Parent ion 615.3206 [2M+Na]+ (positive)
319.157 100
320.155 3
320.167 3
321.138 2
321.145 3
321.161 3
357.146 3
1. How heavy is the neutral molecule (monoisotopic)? 296.1671
2. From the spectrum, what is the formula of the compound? C14H24N4OS
3. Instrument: Bruker timsTOF Pro 2
4. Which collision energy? 20 eV
5. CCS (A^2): 249.2
